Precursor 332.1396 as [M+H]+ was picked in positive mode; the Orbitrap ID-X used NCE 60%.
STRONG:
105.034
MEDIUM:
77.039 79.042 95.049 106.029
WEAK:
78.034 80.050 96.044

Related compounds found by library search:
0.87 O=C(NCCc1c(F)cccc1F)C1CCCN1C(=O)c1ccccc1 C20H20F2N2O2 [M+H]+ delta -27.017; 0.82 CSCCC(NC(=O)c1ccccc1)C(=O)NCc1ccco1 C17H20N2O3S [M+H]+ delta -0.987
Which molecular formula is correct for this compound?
C20H17N3O2
Interpreted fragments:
106.029 C6H4NO+; 105.034 C7H5O+; 79.042 C5H5N+; 78.034 C5H4N+; 77.039 C6H5+
What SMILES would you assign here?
Cc1cc(NC(=O)c2ccncc2)ccc1NC(=O)c1ccccc1
